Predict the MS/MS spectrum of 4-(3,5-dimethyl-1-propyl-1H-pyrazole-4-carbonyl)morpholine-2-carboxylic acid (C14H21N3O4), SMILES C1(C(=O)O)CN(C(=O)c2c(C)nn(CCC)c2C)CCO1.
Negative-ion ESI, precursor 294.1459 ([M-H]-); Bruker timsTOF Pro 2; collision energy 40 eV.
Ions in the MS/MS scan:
107.0594: 8; 137.1079: 100 <C8H13N2->; 181.0981: 22; 206.1303: 26 <C11H16N3O->; 208.1087: 7 <C10H14N3O2->; 224.1428: 6
Ion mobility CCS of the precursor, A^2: 178.9
